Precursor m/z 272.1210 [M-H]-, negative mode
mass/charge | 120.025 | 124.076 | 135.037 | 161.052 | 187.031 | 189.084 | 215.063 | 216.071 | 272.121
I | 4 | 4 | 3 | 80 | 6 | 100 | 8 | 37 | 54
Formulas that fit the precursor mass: C15H16FN3O (+2.0 ppm), C13H21FNO2P (-4.1 ppm), C10H22F2NO3P (-8.3 ppm); 16 CHNOPSFCl formulas within 10 ppm
Neutral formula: C15H16FN3O
Notes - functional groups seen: amide, aniline nitrogen, nitrile, benzene ring, pyrrolidine, aryl fluoride
Q: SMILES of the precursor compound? N#Cc1cc(F)ccc1N1CCCC1C(=O)NC1CC1
Instrument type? Bruker timsTOF Pro 2
CE: 20 eV
CCS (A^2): 162.9
